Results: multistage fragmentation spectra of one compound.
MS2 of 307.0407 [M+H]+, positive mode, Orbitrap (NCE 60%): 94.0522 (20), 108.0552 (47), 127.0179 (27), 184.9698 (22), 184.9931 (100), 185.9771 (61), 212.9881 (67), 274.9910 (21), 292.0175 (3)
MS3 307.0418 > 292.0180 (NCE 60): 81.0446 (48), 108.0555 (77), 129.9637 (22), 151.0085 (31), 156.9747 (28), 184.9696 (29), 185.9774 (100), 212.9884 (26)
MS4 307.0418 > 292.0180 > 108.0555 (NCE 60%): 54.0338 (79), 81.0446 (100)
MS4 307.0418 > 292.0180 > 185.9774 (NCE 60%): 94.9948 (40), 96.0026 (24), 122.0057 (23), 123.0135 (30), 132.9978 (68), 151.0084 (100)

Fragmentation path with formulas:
C13H12ClN4OS+ -(CH3)-> C12H9ClN4OS+ -(C7H3ClNOS)-> C5H6N3+
C13H12ClN4OS+ -(CH3)-> C12H9ClN4OS+ -(C5H4N3)-> C7H5ClNOS+
{"formula": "C13H11ClN4OS", "smiles": "COc1ccc(Cl)c2sc(NCc3ncccn3)nc12", "name": "7-chloro-4-methoxy-N-[(pyrimidin-2-yl)methyl]-1,3-benzothiazol-2-amine"}
